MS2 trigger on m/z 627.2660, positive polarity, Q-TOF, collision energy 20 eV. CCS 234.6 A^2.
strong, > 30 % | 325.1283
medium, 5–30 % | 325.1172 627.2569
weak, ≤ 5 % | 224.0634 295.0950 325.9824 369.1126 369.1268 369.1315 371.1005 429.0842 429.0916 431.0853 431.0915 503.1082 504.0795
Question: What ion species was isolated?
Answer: [2M+Na]+
Question: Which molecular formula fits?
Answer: C15H18N4O3
Question: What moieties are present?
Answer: amide; alcohol; methoxy; benzene ring; pyrrolidine
Question: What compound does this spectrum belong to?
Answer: [(2S,4S)-4-methoxy-1-[3-(1H-1,2,4-triazol-5-yl)benzoyl]pyrrolidin-2-yl]methanol
Question: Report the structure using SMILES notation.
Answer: COC1CC(CO)N(C(=O)c2cccc(-c3ncn[nH]3)c2)C1
